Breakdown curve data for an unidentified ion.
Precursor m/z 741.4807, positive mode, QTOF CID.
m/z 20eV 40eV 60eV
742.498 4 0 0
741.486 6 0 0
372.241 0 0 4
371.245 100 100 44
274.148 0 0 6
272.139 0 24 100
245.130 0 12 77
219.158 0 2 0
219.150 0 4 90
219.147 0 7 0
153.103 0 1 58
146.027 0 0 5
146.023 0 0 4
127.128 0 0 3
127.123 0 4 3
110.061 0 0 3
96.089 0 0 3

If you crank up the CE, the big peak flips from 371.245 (C21H31N4O2+) to 272.139 (C15H18N3O2+).
- Ion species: [2M+H]+
- Can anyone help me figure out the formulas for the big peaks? 371.245 C21H31N4O2+, 272.139 C15H18N3O2+, 245.130 C14H17N2O2+, 219.150 C13H19N2O+, 153.103 C8H13N2O+
- Write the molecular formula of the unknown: C21H30N4O2
- Structure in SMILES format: CC1CCCCN1C(=O)c1ccc(NC(=O)N2CC3CCNCC3C2)cc1
- Common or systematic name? rac-(3aR,7aR)-N-[4-(2-methylpiperidine-1-carbonyl)phenyl]-octahydro-1H-pyrrolo[3,4-c]pyridine-2-carboxamide
